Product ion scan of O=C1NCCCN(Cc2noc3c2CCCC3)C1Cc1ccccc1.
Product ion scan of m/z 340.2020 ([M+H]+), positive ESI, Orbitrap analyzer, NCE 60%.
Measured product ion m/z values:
- LOW ABUNDANCE [<5%]: 79.0538 117.0695 179.1177
- LESS ABUNDANT [5-30%]: 56.0492 70.0648 134.0960 146.0960
- ABUNDANT [>30%]: 105.0695
